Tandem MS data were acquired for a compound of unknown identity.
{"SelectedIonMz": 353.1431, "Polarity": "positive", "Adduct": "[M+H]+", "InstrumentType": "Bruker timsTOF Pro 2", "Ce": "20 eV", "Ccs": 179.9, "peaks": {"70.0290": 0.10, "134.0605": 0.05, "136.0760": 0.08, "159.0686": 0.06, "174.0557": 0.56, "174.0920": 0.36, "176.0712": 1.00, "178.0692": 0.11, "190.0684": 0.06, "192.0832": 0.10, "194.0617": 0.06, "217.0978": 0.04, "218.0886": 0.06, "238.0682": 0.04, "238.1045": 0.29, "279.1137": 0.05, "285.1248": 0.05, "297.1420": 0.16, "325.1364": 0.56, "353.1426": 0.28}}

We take [M+H]+, so the intact neutral weighs 353.1431 - 1.0073 = 352.1358 Da.
Elemental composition C16H18F2N4O3 (+3.2 ppm, RDBE 9), picked from 76 formulas within 10 ppm.
Annotated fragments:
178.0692 C7H10F2NO2+, loss of C9H9N3O
70.0290 C3H4NO+, loss of C13H15F2N3O2
Interpreted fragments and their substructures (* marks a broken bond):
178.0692 *C(=O)N1CCOCC1CC(F)F
Best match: COc1cccc(-n2cc(C(=O)N3CCOCC3CC(F)F)nn2)c1 [C16H18F2N4O3]
